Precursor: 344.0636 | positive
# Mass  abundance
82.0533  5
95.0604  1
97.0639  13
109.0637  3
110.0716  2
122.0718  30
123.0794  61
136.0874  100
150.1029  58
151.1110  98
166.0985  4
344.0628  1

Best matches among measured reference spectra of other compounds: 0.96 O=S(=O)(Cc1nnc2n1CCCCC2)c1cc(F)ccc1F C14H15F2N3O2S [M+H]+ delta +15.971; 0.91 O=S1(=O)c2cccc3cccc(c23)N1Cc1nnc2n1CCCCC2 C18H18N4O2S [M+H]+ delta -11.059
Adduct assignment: [M+H]+
exact_mass_neutral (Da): 343.0558
Elemental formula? C14H15ClFN3O2S
Deduced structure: O=S(=O)(Cc1nnc2n1CCCCC2)c1ccc(F)c(Cl)c1
Instrument: Bruker timsTOF Pro 2
Collision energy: 40 eV
Collision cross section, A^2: 175.6
